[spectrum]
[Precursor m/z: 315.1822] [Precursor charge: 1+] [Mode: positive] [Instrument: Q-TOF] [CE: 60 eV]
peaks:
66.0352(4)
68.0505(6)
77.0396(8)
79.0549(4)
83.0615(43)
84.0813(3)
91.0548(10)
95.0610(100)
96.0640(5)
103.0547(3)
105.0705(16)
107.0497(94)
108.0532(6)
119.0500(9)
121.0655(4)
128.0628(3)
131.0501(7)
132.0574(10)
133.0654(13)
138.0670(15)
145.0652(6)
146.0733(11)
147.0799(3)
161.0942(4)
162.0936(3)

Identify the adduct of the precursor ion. [M+H]+. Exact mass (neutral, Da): 314.1743. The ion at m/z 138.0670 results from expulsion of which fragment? C11H15NO. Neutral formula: C17H22N4O2. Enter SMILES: Cc1n[nH]cc1CNC(=O)N1CCC(c2ccc(O)cc2)CC1.
